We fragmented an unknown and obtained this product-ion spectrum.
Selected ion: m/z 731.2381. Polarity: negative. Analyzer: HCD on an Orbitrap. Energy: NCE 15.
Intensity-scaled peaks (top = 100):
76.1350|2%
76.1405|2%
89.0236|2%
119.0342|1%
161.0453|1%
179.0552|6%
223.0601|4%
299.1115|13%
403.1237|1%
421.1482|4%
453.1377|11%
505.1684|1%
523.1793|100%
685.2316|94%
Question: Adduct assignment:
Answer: [M+HCOO]-
Question: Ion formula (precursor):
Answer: C32H43O19-
Question: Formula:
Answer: C31H42O17
Question: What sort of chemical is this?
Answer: Saccharolipids
Question: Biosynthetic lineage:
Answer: Terpenoids; Monoterpenoids; Secoiridoid monoterpenoids
Question: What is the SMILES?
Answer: CC=C1C(OC2OC(CO)C(O)C(O)C2O)OC=C(C(=O)OC)C1CC(=O)OCC1OC(OCCc2ccc(O)cc2)C(O)C(O)C1O
Question: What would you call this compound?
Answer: Nuezhenide
Question: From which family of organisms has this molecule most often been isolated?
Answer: Oleaceae
